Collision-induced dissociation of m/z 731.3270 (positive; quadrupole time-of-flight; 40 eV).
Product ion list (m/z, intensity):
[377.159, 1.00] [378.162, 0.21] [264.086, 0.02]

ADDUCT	[2M+Na]+
NEUTRAL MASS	354.1692
FORMULA	C19H22N4O3
RDBE	11
